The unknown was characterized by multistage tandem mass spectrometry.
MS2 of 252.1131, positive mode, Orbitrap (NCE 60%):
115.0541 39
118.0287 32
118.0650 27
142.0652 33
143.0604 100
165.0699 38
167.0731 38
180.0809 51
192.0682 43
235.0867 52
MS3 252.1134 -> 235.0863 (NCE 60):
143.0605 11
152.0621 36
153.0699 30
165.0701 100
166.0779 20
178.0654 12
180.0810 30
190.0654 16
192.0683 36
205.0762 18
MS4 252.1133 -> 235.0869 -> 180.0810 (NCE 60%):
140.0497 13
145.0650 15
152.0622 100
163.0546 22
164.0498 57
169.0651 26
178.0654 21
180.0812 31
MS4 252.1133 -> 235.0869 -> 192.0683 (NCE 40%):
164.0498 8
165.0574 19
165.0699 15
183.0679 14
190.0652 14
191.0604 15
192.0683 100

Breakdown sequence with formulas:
C15H14N3O+ -(H3N)-> C15H11N2O+ -(C2HNO)-> C13H10N+
C15H14N3O+ -(H3N)-> C15H11N2O+ -(C2H3O)-> C13H8N2+
Adduct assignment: [M+H]+
Determine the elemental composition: C15H13N3O
Suggested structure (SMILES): Cc1ccc(-c2cc(-c3ccco3)nc(N)n2)cc1
